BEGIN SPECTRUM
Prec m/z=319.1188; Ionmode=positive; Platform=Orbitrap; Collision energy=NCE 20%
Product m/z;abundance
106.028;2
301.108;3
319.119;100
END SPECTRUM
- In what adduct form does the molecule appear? [M+H]+
- Best-fit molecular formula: C18H14N4O2
- Putative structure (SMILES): c1ccc(C(=O)Nc2ccccc2NC(=O)c2cccnc2)cn1
- Common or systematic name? N,N'-(1,2-phenylene)dinicotinamide
